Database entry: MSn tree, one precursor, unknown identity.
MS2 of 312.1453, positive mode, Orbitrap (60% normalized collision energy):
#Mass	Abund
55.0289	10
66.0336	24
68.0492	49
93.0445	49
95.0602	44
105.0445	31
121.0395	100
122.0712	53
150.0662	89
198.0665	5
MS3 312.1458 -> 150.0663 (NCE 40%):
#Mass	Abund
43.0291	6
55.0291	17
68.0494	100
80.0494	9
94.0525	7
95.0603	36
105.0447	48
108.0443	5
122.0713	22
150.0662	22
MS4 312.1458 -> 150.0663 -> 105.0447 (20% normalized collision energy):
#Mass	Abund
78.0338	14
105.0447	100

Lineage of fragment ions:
C16H18N5O2+ -(C9H10N2O)-> C7H8N3O+ -(CH3NO)-> C6H5N2+
{"adduct": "[M+H]+", "formula": "C16H17N5O2", "smiles": "CC(C)n1nc(-c2ccco2)cc1NC(=O)Cc1cncnc1"}
